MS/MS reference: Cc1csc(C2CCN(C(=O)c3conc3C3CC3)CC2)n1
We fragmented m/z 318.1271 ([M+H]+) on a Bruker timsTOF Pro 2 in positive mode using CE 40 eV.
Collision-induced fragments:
moderate, 5-30%: 80.0495 [C5H6N+] / 82.0650 [C5H8N+] / 100.0221 [C4H6NS+] / 126.0374 [C6H8NS+] / 138.0380 [C7H8NS+] / 152.0535 [C8H10NS+] / 181.0800 [C9H13N2S+]. intense, above 30% of base peak: 68.0131 [C3H2NO+] / 108.0447 [C6H6NO+] / 136.0399 [C7H6NO2+] / 166.0691 [C9H12NS+] / 183.0956 [C9H15N2S+].
